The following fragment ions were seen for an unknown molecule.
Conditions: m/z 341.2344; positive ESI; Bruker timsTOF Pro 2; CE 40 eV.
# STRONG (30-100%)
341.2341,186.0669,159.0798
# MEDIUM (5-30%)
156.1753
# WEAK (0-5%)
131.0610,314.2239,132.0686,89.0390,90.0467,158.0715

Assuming [M+H]+, subtracting the adduct gives 341.2344 - 1.0073 = 340.2271 Da for the neutral.
Considering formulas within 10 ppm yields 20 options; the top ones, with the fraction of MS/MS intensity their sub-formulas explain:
C12H30ClFN8 +1.5 ppm, 65%
C20H28N4O +2.4 ppm, 99%
C13H25FN10 +6.9 ppm, 40%
C20H28N4O accounts for the largest share of fragment intensity and is selected (+2.4 ppm, RDBE 9).
Fragment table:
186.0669 C10H8N3O+, loss of C10H21N
159.0798 C11H11O+, loss of C9H18N4
156.1753 C10H22N+, loss of C10H7N3O
Fragment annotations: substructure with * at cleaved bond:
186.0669 *C(=O)Cc1ccc(-n2cnnc2)cc1
156.1753 *N1CCC(CCC(C)C)CC1
Correct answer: n1(-c2ccc(CC(=O)N3CCC(CCC(C)C)CC3)cc2)cnnc1 with formula C20H28N4O
